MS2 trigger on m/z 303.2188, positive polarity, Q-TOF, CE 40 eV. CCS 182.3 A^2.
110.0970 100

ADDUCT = [M+H]+
FORMULA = C17H26N4O
SMILES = Cc1c(NC(=O)C23CCCN2CCC3)cnn1C1CCCC1
